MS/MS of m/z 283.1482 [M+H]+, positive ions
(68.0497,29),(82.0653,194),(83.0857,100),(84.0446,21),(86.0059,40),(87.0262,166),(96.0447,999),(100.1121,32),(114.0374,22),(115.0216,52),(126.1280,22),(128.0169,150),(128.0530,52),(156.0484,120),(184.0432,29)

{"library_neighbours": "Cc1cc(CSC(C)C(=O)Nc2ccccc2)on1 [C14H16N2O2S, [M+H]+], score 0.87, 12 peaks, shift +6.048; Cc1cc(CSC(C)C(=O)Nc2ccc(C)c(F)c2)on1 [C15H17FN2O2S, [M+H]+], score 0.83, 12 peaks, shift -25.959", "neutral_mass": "282.1402", "candidate_formulas": "C22H18 (+0.3 ppm), C11H23FN2O3S (-1.5 ppm), C14H22N2O2S (+2.6 ppm), C19H19FO (-3.8 ppm), C11H21ClF2N4 (-4.8 ppm); 21 CHNOPSFCl formulas within 10 ppm", "formula": "C14H22N2O2S", "groups": "amide, thioether", "smiles": "Cc1cc(CSC(C)C(=O)NC2CCCCC2)on1", "instrument": "Bruker timsTOF Pro 2", "collision_energy": "40 eV", "ccs": "164.6"}
